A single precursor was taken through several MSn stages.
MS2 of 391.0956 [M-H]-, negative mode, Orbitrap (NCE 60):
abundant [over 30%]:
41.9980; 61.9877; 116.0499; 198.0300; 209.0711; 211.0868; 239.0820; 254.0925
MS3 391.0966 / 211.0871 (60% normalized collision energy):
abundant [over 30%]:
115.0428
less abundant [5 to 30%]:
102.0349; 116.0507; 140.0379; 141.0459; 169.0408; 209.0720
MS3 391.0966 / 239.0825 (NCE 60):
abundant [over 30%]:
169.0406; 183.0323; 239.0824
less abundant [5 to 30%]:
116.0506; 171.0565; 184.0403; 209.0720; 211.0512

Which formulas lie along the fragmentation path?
C21H16ClN4O2-, minus C8H5ClN2O gives C13H11N2O-
1. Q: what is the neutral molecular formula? C21H17ClN4O2
2. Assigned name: 4-{2-[3-(3-CHLOROPHENYL)-1,2,4-OXADIAZOL-5-YL]PYRROLIDINE-1-CARBONYL}-1H-INDOLE
3. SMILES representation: O=C(c1cccc2[nH]ccc12)N1CCCC1c1nc(-c2cccc(Cl)c2)no1
